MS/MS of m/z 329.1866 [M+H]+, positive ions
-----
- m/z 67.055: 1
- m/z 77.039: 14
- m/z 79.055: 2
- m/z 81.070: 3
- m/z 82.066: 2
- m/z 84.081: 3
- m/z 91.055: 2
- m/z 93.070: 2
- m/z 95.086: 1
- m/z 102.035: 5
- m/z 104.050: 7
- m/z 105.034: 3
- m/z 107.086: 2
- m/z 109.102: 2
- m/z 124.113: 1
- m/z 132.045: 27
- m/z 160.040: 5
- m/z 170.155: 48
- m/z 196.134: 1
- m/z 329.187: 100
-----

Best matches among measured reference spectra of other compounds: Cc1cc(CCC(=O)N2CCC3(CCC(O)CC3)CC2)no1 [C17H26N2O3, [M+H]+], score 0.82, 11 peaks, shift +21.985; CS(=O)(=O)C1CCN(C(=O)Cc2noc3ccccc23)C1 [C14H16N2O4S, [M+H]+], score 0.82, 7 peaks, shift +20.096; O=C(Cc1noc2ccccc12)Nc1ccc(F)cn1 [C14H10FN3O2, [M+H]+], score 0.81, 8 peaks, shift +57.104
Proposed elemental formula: C19H24N2O3
Q: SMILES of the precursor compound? O1CCC(C2CCN(C(=O)Cc3noc4ccccc34)CC2)CC1
MS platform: Bruker timsTOF Pro 2
CE: 20/40/60 eV combined
CCS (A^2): 185.4
